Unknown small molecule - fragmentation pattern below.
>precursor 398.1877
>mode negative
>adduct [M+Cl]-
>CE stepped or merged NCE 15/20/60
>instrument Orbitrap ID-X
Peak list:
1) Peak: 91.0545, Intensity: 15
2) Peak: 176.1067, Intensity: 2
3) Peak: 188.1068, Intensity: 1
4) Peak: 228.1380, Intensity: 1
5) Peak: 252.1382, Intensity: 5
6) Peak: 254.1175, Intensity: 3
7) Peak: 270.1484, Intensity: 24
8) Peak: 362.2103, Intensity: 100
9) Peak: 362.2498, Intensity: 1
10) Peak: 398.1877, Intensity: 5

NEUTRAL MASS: 363.2198
PRECURSOR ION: C24H29ClNO2-
FRAGMENTS: 362.2103 C24H28NO2-, 270.1484 C17H20NO2-, 252.1382 C17H18NO-, 91.0545 C7H7-
NEUTRAL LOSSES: ClH (hydrogen chloride) to 362.2103
FORMULA: C24H29NO2
RDBE: 11
CLASS: Benzoquinolines
GROUPS: ketone; benzene ring
SMILES: C1C2=C(C(=O)CC1(C)C)C(Cc1ccccc1)C1=C(CC(C)(C)CC1=O)N2
